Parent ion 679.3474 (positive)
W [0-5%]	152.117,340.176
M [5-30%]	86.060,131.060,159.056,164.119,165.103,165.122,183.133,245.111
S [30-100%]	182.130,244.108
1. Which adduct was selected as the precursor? [2M+H]+
2. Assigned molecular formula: C18H21N5O2
3. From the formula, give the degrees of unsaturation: 11
4. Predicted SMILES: Cc1c(C2OCCC2NC(=O)Cc2ccc3cn[nH]c3c2)cnn1C
5. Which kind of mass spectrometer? Bruker timsTOF Pro 2
6. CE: 60 eV
7. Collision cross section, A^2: 242.1
